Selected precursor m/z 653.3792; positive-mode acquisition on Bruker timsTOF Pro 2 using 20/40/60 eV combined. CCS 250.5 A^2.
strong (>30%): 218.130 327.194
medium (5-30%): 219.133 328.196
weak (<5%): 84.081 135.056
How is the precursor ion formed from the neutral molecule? [2M+H]+
MolecularFormula: C17H22N6O
What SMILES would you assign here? O=C(c1c[nH]nc1C1CC1)N1CCCC1Cn1cc(C2CC2)nn1
